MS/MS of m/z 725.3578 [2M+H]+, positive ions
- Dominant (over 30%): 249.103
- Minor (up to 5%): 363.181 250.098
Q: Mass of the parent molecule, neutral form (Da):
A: 362.1743
Q: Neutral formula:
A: C21H22N4O2
Q: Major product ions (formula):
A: 363.181 C21H23N4O2+; 249.103 C16H13N2O+
Q: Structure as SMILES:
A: Cc1ccc(C)c(-n2cnc3cc(C(=O)NC4CC(C(N)=O)C4)ccc32)c1
Q: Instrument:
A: Bruker timsTOF Pro 2
Q: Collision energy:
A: 60 eV
Q: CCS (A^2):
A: 275.5
